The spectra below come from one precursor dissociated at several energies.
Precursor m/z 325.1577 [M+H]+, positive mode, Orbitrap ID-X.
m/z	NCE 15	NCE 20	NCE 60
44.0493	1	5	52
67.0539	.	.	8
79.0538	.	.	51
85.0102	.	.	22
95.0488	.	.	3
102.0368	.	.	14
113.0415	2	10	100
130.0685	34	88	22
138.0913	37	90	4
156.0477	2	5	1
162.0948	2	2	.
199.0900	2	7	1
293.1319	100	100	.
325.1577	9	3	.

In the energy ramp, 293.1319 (C15H21N2O2S+) starts as the base peak and 113.0415 (C6H9S+) ends as it.
Fragments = 293.1319 C15H21N2O2S+, 138.0913 C8H12NO+, 130.0685 C6H12NS+, 113.0415 C6H9S+, 102.0368 C4H8NS+, 85.0102 C4H5S+, 79.0538 C6H7+, 44.0493 C2H6N+
Formula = C16H24N2O3S
Smiles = O=C(NCCOc1ccccc1)NCC1(OC)CCSCC1
